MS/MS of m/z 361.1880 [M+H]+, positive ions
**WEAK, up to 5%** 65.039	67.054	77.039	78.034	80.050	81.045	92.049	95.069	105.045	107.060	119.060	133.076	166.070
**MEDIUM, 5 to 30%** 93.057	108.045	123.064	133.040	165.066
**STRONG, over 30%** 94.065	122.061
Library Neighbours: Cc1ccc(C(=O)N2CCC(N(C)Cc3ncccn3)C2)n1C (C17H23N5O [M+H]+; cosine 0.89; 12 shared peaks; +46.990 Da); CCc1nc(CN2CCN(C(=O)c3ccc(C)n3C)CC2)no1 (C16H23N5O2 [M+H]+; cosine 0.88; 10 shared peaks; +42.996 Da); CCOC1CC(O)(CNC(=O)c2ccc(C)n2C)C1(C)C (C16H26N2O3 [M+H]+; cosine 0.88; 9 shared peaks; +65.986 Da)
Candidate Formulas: C18H24N4O4 (+2.7 ppm), C13H30F2N4OS2 (-6.1 ppm), C11H29FN6O2S2 (+8.3 ppm); 57 CHNOPSFCl formulas within 10 ppm
Formula: C18H24N4O4
Fragments: 165.066 C8H9N2O2+, 133.040 C7H5N2O+, 122.061 C7H8NO+, 108.045 C6H6NO+, 94.065 C6H8N+, 93.057 C6H7N+, 92.049 C6H6N+, 78.034 C5H4N+
Groups: amide, methoxy, pyridine, pyrazole
Smiles: COCCn1cc(C2OCCC2C(=O)NCc2ccc(OC)nc2)cn1
Instrument: Bruker timsTOF Pro 2
Collision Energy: 60 eV
Ccs: 179.4
